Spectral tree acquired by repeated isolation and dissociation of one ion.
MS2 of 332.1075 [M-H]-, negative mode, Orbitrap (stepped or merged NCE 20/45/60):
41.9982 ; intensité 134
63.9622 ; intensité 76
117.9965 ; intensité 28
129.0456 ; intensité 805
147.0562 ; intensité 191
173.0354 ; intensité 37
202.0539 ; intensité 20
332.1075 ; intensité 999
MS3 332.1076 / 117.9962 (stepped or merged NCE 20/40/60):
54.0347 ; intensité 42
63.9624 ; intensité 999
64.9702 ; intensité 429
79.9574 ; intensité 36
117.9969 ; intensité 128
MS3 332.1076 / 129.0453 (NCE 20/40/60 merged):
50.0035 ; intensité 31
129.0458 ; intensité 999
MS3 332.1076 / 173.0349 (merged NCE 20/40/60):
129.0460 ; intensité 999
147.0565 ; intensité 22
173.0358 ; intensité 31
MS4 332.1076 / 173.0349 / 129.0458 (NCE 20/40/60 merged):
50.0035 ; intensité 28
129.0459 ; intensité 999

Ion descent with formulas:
C16H18N3O3S-, minus C13H14N2O gives C3H4NO2S-
C16H18N3O3S-, minus C8H13NO3S gives C8H5N2-
1. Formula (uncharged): C16H19N3O3S
2. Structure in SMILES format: C1CS(=O)(=O)C(C)(C)CC1NC(=O)c1ccnc2ccncc12
